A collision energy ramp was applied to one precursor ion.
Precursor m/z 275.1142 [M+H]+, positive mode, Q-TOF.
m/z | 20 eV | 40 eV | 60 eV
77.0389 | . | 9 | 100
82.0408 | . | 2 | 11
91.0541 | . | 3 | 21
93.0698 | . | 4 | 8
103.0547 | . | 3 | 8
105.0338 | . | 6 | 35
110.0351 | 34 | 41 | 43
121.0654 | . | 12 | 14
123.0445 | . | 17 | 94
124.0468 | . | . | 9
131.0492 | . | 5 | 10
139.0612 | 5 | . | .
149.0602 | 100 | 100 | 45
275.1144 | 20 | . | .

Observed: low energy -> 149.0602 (C9H9O2+) base peak; high energy -> 77.0389 (C6H5+) base peak.
- Assigned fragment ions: 149.0602 C9H9O2+, 131.0492 C9H7O+, 123.0445 C7H7O2+, 121.0654 C8H9O+, 110.0351 C4H4N3O+, 105.0338 C7H5O+, 91.0541 C7H7+, 82.0408 C3H4N3+
- Top-ranked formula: C13H14N4O3
- Elucidated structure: O=C(NCc1ccc2c(c1)OCCO2)Nc1cn[nH]c1
- What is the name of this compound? 1-[(2,3-dihydro-1,4-benzodioxin-6-yl)methyl]-3-(1H-pyrazol-4-yl)urea
